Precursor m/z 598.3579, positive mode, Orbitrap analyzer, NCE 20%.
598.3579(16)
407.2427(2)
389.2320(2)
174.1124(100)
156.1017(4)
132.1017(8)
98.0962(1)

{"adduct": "[M+H]+", "candidate_formulas": "C31H51NO10 (-1.1 ppm), C27H48ClN9O4 (-1.9 ppm), C38H48ClN3O (+3.4 ppm); 114 CHNOPSFCl formulas within 5 ppm", "formula": "C31H51NO10", "fragments": "174.1124 C8H16NO3+, 156.1017 C8H14NO2+, 132.1017 C6H14NO2+", "smiles": "CCC1OC(=O)CC(O)C(C)C(OC2OC(C)C(O)C(N(C)C)C2O)C(CC=O)CC(C)C(=O)C=CC(C)=CC1CO", "name": "Mycaminosyltylonolide"}
